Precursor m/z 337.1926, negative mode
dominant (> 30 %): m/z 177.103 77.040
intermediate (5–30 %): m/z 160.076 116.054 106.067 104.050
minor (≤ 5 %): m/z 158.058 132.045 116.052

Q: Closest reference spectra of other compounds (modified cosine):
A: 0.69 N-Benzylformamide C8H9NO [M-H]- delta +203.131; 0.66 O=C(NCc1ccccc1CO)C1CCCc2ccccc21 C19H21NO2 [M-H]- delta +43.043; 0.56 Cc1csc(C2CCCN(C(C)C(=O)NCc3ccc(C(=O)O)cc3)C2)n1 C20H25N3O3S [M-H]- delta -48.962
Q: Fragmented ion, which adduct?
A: [M-H]-
Q: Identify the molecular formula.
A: C21H26N2O2
Q: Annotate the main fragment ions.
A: 177.103 C10H13N2O-, 160.076 C10H10NO-, 132.045 C8H6NO-, 106.067 C7H8N-, 104.050 C7H6N-, 77.040 C6H5-
Q: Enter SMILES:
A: CCc1ccc(CCC(=O)NC(C)C(=O)NCc2ccccc2)cc1
Q: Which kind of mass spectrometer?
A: Bruker timsTOF Pro 2
Q: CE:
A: 60 eV
Q: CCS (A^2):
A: 191.8
